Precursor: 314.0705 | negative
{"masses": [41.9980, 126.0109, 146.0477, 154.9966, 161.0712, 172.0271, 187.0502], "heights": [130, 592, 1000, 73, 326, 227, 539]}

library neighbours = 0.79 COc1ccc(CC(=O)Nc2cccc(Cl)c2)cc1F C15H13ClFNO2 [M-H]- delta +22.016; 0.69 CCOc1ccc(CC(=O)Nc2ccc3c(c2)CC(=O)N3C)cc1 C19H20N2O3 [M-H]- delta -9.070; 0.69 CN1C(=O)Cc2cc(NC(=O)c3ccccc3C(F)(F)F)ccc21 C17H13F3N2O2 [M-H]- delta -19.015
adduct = [M-H]-
neutral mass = 315.0775
formula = C16H14ClN3O2
fragments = 41.9980 CNO-
diagnostic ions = 41.9980 = cyanate
smiles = CN1C(=O)Cc2cc(NC(=O)Nc3cccc(Cl)c3)ccc21
instrument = Orbitrap ID-X
collision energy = NCE 60%
